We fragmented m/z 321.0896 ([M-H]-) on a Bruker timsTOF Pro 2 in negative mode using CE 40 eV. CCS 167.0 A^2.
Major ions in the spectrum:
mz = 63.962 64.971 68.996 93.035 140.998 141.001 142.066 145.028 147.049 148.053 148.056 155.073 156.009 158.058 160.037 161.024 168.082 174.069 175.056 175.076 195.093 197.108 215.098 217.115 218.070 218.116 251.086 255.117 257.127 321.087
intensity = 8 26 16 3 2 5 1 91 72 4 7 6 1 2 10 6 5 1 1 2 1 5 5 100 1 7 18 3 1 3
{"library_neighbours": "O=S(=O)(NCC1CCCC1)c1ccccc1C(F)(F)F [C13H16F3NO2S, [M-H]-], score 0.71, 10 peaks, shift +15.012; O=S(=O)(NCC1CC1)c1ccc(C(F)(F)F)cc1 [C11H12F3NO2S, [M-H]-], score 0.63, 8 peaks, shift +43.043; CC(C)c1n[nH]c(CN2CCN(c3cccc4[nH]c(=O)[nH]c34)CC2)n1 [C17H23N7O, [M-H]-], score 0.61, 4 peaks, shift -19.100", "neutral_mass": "322.0963", "formula": "C13H17F3N2O2S", "precursor_ion": "C13H16F3N2O2S-", "fragments": "251.086 C12H15N2O2S-; 147.049 C6H11O2S-; 145.028 C7H4F3-; 141.001 C6H5O2S-; 68.996 CF3-; 64.971 HO2S-; 63.962 O2S-", "rdbe": "5", "smiles": "O=S(=O)(NCCC1CCNC1)c1ccccc1C(F)(F)F"}
